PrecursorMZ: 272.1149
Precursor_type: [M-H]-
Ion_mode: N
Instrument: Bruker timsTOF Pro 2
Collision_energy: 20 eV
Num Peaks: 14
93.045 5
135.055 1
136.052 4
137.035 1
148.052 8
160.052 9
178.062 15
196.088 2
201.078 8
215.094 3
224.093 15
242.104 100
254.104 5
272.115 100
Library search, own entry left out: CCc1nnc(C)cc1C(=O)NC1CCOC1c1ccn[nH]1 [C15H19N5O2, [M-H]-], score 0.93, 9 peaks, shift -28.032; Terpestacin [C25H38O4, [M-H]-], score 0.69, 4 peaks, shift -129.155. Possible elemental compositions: C13H15N5O2 (-1.5 ppm), C12H19NO6 (+3.4 ppm), C6H20FN7S2 (+5.9 ppm); 18 CHNOPSFCl formulas within 10 ppm. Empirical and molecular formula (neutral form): C13H15N5O2. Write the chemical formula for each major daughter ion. 254.104 C13H12N5O-, 242.104 C12H12N5O-, 224.093 C12H10N5-, 178.062 C8H8N3O2-, 160.052 C8H6N3O-, 148.052 C7H6N3O-, 136.052 C6H6N3O-, 93.045 C5H5N2-. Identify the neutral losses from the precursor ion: H2O (water) to 254.104, CH2O (formaldehyde) to 242.104. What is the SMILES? Cc1nnccc1C(=O)NC1CCOC1c1ccn[nH]1.
